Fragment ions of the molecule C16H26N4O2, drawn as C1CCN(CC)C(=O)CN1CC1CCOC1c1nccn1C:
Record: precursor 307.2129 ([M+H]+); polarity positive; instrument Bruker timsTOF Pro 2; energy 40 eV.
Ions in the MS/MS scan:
70.0661:432[C4H8N+] 72.0818:247[C4H10N+] 82.0663:70[C5H8N+] 83.0500:63[C5H7O+] 84.0816:999[C5H10N+] 86.0972:172[C5H12N+] 126.0921:155[C7H12NO+] 127.1236:868[C7H15N2+] 135.0924:95[C8H11N2+] 155.1182:75[C8H15N2O+] 163.0871:65[C9H11N2O+] 165.1028:210[C9H13N2O+]
CCS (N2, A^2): 168.3
